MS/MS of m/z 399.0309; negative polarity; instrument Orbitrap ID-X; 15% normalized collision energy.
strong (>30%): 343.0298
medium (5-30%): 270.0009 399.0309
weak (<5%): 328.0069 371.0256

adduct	[M-H]-
formula	C18H13ClN4O3S
smiles	CCOC(=O)c1c(C)nc2sc3c(=O)nn[nH]c3c2c1-c1ccc(Cl)cc1
